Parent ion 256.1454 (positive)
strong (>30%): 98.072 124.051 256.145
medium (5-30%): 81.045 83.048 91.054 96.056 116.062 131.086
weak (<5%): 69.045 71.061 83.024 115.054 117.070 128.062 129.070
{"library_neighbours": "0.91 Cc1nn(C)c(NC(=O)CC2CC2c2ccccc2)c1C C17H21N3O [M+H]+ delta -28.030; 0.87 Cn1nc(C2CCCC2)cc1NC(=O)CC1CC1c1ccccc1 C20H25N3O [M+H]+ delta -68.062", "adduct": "[M+H]+", "neutral_mass": "255.1372", "formula": "C15H17N3O", "fragments": "124.051 C5H6N3O+, 98.072 C4H8N3+, 91.054 C7H7+", "smiles": "Cn1nccc1NC(=O)CC1CC1c1ccccc1", "instrument": "Bruker timsTOF Pro 2", "collision_energy": "stepped 20/40/60 eV", "ccs": "159.0"}
